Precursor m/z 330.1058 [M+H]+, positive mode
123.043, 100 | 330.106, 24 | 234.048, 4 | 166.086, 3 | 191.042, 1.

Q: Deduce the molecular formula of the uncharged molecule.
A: C14H14F3N3O3
Q: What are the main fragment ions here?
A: 234.048 C8H7F3N3O2+; 123.043 C7H7O2+
Q: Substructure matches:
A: amide, furan, trifluoromethyl
Q: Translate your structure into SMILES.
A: Cc1cc(C(=O)NCCn2nc(C(F)(F)F)ccc2=O)c(C)o1
Q: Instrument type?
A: Orbitrap ID-X
Q: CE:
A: NCE 15
